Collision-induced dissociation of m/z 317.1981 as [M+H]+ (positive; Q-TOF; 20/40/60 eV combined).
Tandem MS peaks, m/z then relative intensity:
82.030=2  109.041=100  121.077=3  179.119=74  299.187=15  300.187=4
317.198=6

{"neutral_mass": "316.1899", "precursor_ion": "C17H25N4O2+", "formula": "C17H24N4O2", "smiles": "CCC(CC)n1ncc(C(=O)NC(CO)c2ccccn2)c1C"}
